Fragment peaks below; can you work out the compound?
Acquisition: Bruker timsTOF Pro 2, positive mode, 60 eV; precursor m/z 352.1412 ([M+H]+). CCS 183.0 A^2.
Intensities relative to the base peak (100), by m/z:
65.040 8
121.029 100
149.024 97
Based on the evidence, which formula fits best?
C18H17N5O3
Inferred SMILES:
c1ccc(-c2nnnn2C(C)C)c(NC(=O)c2ccc3c(c2)OCO3)c1
